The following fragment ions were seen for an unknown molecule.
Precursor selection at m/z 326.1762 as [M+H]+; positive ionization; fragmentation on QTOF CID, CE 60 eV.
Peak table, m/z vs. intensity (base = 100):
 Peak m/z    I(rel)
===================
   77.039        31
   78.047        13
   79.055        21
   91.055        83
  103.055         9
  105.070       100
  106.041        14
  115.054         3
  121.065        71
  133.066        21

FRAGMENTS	121.065 C8H9O+, 105.070 C8H9+, 91.055 C7H7+, 79.055 C6H7+, 77.039 C6H5+
FORMULA	C20H23NO3
RDBE	10
SMILES	O1CCC(CC(=O)N(C)Cc2cccc(OC)c2)c2ccccc21
